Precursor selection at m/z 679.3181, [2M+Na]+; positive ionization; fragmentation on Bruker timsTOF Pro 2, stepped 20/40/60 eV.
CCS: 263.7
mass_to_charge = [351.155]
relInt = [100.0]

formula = C16H20N6O2
fragments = 351.155 C16H20N6NaO2+
